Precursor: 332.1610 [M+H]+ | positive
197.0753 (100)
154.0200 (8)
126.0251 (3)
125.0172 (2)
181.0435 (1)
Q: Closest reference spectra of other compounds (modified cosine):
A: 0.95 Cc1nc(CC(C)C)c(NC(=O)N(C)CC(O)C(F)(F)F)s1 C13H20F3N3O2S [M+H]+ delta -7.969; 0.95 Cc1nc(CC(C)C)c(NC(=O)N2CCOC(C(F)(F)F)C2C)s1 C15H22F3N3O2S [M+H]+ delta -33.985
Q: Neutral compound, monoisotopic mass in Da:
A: 331.1530
Q: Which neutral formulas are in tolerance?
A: C15H23F2N3OS (+2.2 ppm), C14H28ClF2NOS (-3.3 ppm), C15H26NO5P (-3.4 ppm), C12H21F4N3O3 (+5.5 ppm), C13H17N9O2 (+9.7 ppm); 43 CHNOPSFCl formulas within 10 ppm
Q: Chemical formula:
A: C15H23F2N3OS
Q: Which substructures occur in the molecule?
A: urea, thiazole
Q: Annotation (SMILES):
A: Cc1nc(CC(C)C)c(NC(=O)N2CCCC(F)(F)CC2)s1
Q: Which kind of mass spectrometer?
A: Bruker timsTOF Pro 2
Q: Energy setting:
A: 40 eV
Q: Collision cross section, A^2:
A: 178.7
